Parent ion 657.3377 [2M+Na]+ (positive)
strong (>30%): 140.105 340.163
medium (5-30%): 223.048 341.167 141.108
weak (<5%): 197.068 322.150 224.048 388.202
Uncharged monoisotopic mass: 317.1739
Suggest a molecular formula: C17H23N3O3
Fragment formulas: 340.163 C17H23N3NaO3+, 223.048 C11H8N2NaO2+, 140.105 C6H15NNaO+
Key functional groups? alcohol; urea; benzene ring
Proposed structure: CCN(CC(C)(C)O)C(=O)NCc1coc(-c2ccccc2)n1
Which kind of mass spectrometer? Bruker timsTOF Pro 2
Collision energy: 60 eV
CCS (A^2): 249.7
